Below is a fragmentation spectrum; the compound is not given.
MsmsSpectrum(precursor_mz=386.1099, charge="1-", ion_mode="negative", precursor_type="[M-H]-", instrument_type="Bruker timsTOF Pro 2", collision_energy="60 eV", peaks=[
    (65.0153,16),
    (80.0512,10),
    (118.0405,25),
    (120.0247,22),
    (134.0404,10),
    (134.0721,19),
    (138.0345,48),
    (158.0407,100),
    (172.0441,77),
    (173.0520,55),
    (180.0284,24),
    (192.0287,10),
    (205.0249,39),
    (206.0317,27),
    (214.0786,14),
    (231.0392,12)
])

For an [M-H]- ion, the uncharged species has mass 386.1099 + 1.0073 = 387.1172 Da.
At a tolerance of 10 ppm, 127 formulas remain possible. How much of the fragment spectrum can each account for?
C15H19F2N5O3S -1.3 ppm, 100%
C18H18FN5O2S +1.7 ppm, 100%
C17H20ClF2N3O3 +2.7 ppm, 100%
Coverage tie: C18H18FN5O2S and C15H19F2N5O3S. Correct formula C18H18FN5O2S, mass error +1.7 ppm, RDBE 12.
Peak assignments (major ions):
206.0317 C10H7FN2S-, loss of C8H10N3O2
205.0249 C10H6FN2S-, loss of C8H11N3O2
192.0287 C10H7FNS-, loss of C8H10N4O2
180.0284 C9H7FNS-, loss of C9H10N4O2
134.0721 C7H8N3-, loss of C11H9FN2O2S
118.0405 C6H4N3-, loss of C12H13FN2O2S
Result: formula C18H18FN5O2S, SMILES Cc1sc(NC(=O)c2cn(CC3(C)COC3)nn2)nc1-c1ccc(F)cc1
